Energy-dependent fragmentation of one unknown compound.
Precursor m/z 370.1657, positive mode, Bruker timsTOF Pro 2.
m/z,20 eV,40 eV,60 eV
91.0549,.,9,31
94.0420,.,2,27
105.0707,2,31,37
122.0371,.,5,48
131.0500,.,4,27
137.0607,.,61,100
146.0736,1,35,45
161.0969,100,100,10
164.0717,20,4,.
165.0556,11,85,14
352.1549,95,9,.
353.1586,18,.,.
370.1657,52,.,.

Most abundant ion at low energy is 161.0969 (C11H13O+); at high energy it is 137.0607 (C8H9O2+).
What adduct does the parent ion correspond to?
[M+H]+
Main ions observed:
352.1549 C21H22NO4+, 165.0556 C9H9O3+, 164.0717 C9H10NO2+, 161.0969 C11H13O+, 146.0736 C10H10O+, 137.0607 C8H9O2+, 131.0500 C9H7O+, 122.0371 C7H6O2+
What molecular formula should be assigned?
C21H23NO5
Structure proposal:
COc1cc(C2(C(=O)NCc3ccc(C(=O)O)c(OC)c3)CC2)ccc1C
